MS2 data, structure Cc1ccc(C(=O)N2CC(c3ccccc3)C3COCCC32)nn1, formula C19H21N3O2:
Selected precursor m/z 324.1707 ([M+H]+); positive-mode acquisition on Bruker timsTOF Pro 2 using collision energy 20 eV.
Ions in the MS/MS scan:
m/z	Abundance (%)
117.0704	4
138.0670	5
141.0703	4
143.0860	5
150.0668	74
169.1019	10
187.1122	4
240.1135	12
306.1611	5
324.1718	100
